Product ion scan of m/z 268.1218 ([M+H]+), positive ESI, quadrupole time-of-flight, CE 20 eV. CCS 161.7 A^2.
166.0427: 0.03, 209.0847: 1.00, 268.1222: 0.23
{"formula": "C13H18ClN3O", "precursor_ion": "C13H19ClN3O+", "name": "3-[4-(2-chlorophenyl)piperazin-1-yl]propanamide", "smiles": "C1CN(CCC(N)=O)CCN1c1ccccc1Cl"}
